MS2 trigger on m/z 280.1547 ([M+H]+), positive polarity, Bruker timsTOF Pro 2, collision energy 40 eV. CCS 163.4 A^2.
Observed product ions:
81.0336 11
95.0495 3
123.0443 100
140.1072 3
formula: C15H21NO4
fragments: 140.1072 C8H14NO+; 123.0443 C7H7O2+; 81.0336 C5H5O+
groups: carboxylic acid, amide, piperidine, furan
smiles: Cc1cc(C(=O)N2CCCCC2CCC(=O)O)c(C)o1
name: 3-[1-(2,5-dimethylfuran-3-carbonyl)piperidin-2-yl]propanoic acid
